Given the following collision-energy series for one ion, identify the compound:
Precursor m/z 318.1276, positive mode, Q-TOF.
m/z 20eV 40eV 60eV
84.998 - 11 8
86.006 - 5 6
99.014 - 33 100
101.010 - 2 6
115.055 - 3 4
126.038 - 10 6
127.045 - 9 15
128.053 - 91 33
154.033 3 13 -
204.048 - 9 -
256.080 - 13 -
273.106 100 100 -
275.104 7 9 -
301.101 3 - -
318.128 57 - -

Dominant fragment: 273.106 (C15H17N2OS+) at low energy, 99.014 (C4H5NS+) at high energy.
Adduct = [M+H]+
Formula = C16H19N3O2S
Smiles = CCCc1ncc(C(=O)NC(Cc2ccccc2)C(N)=O)s1
